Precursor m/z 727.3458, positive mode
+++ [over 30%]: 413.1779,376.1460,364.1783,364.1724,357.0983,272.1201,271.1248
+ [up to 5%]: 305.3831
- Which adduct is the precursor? [2M+H]+
- Which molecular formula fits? C20H21N5O2
- Main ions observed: 364.1783 C20H22N5O2+
- MS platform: Bruker timsTOF Pro 2
- Which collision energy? 40 eV
- CCS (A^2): 251.0
